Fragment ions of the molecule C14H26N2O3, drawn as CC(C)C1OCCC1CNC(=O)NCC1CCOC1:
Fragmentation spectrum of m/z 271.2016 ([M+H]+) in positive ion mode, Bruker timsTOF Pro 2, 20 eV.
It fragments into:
MZ:
85.0653,102.0918,109.1019,127.1123,144.1389,145.0980,170.1180,241.1914,271.2026
rel_int:
3,57,13,7,27,4,15,3,100
Collision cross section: 164.5
